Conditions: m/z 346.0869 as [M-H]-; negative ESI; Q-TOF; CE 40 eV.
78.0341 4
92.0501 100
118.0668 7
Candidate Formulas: C16H17N3O4S (+0.6 ppm), C16H23ClFNS2 (-0.8 ppm), C8H17Cl2F2N9 (-3.0 ppm), C19H19ClFNS (+8.9 ppm), C10H15FN7O4P (+10.0 ppm); 85 CHNOPSFCl formulas within 10 ppm
Formula: C16H17N3O4S
Fragments: 92.0501 C6H6N-; 78.0341 C5H4N-
Smiles: COc1ncccc1C(=O)N1CC(S(=O)(=O)Nc2ccccc2)C1
